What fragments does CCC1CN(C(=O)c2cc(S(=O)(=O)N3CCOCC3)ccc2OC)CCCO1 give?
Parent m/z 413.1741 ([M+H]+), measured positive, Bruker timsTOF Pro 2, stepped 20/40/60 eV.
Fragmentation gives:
strong (>30%): 413.1749 [C19H29N2O6S+] 284.0596 [C12H14NO5S+] 199.0067 [C8H7O4S+] 151.0396 135.0447 [C8H7O2+]
medium (5-30%): 150.0317 134.0370 [C8H6O2+] 123.0447 [C7H7O2+] 120.0211 77.0395 [C6H5+]
weak (<5%): 95.0498 [C6H7O+] 79.0551 [C6H7+]
